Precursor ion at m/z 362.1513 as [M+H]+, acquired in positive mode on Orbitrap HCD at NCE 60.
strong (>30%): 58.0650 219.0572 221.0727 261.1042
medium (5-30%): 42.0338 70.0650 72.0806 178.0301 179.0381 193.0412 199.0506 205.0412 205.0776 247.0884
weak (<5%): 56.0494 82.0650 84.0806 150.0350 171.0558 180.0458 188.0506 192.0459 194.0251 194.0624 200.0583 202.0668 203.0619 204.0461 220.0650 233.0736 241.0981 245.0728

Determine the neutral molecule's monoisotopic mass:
361.1438
Give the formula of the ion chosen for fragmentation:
C18H21FN3O4+
What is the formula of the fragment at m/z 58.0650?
C3H8N+
Top-ranked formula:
C18H20FN3O4
Key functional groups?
carboxylic acid; tertiary amine; aniline nitrogen; benzene ring; pyridine; piperazine; aryl fluoride
Structure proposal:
CC1COc2c(N3CCN(C)CC3)c(F)cc3c(=O)c(C(=O)O)cn1c23
Common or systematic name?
Levofloxacin
Natural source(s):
Streptomyces hygroscopicus
